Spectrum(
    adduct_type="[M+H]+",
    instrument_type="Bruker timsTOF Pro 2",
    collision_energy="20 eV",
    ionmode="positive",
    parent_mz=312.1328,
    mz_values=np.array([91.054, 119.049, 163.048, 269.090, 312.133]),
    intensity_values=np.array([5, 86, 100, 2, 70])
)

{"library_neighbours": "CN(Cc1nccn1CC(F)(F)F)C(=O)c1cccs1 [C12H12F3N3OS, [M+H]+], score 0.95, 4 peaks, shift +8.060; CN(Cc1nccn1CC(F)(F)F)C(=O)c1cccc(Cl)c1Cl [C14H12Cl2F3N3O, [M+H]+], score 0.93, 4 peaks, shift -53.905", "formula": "C15H16F3N3O", "smiles": "Cc1cccc(C(=O)N(C)Cc2nccn2CC(F)(F)F)c1"}
